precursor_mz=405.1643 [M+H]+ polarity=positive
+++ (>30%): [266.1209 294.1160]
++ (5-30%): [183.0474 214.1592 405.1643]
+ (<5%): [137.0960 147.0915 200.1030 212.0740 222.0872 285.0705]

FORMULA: C21H25FN2O3S
FRAGMENTS: 294.1160 C15H20NO3S+; 266.1209 C14H20NO2S+; 183.0474 C9H11O2S+
RDBE: 10
SMILES: Fc1ccccc1NC(=O)C1CCCN(S(=O)(=O)c2c(C)cc(C)cc2C)C1
INSTRUMENT: Orbitrap ID-X
COLLISION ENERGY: NCE 20
